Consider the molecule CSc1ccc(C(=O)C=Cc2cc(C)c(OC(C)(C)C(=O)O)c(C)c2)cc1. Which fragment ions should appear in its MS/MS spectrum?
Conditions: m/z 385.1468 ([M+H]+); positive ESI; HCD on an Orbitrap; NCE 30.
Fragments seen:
(151.0212, 17)
(175.0755, 21)
(177.0370, 6)
(252.1144, 3)
(298.1023, 4)
(299.1100, 100)
